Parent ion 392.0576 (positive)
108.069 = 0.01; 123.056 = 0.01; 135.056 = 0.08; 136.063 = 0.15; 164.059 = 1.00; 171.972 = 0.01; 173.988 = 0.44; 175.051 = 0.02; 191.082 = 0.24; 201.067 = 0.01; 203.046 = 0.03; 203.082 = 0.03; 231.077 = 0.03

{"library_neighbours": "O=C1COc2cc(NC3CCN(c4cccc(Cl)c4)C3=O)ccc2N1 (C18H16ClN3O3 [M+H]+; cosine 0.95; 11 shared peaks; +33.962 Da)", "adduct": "[M+H]+", "formula": "C18H15Cl2N3O3", "smiles": "O=C1COc2cc(NC3CCN(c4ccc(Cl)cc4Cl)C3=O)ccc2N1", "instrument": "Bruker timsTOF Pro 2", "collision_energy": "40 eV", "ccs": "195.5"}
